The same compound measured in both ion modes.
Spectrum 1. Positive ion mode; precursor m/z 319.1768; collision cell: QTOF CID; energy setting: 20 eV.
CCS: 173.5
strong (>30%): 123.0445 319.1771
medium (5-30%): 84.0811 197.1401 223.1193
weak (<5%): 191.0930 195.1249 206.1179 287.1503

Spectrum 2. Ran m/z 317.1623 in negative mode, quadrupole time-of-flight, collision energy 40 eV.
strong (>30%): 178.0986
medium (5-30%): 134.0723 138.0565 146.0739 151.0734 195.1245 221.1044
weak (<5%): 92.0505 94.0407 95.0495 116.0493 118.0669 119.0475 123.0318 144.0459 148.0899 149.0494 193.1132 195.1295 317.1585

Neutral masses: 318.1695 from 319.1768 as [M+H]+, 318.1696 from 317.1623 as [M-H]-.
1. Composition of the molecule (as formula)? C16H22N4O3
2. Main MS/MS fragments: from the [M+H]+ precursor, 287.1503 C15H19N4O2+, 223.1193 C10H15N4O2+, 197.1401 C9H17N4O+, 123.0445 C7H7O2+, 84.0811 C5H10N+
3. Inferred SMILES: COCc1n[nH]c(C2CCCCN2C(=O)c2c(C)coc2C)n1
